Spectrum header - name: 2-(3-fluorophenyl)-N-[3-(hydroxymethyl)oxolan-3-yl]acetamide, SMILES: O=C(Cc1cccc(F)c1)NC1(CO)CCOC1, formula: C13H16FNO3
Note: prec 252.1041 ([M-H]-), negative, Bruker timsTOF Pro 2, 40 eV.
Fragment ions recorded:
89.0398; 11 | 109.0463; 100 |
135.0248; 5
CCS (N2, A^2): 157.8
